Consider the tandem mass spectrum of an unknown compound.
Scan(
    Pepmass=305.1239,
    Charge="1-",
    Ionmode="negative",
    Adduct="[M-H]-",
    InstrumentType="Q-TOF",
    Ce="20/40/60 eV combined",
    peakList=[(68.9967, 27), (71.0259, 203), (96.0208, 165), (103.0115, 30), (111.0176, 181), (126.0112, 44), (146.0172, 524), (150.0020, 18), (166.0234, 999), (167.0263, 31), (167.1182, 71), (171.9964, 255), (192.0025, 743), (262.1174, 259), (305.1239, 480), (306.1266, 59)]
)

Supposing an [M-H]- ion, M works out to 305.1239 + 1.0073 = 306.1312 Da.
Candidates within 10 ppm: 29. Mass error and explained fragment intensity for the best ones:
C13H21F2N2O2P +1.0 ppm, 77%
C9H19ClN8O2 -2.5 ppm, 75%
C12H17F3N4O2 +2.7 ppm, 98%
The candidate C12H17F3N4O2 wins on explained fragment intensity; error +2.7 ppm, RDBE 5.
Given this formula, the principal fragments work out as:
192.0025 C5HF3N3O2-, loss of C7H15N
171.9964 C5F2N3O2-, loss of C7H16FN
166.0234 C4H3F3N3O-, loss of C8H13NO
146.0172 C4H2F2N3O-, loss of C8H14FNO
111.0176 C2H2F3N2-, loss of C10H14N2O2
96.0208 C3H2N3O-, loss of C9H14F3NO
71.0259 C2H3N2O-, loss of C10H13F3N2O
Fragment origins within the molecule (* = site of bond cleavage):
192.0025 *C(=O)NCc1nc(C(F)(F)F)no1
166.0234 *NCc1nc(C(F)(F)F)no1
96.0208 *NCc1nc(*)no1
This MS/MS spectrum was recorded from CCCC1(CNC(=O)NCc2nc(C(F)(F)F)no2)CC1, which has the formula C12H17F3N4O2.
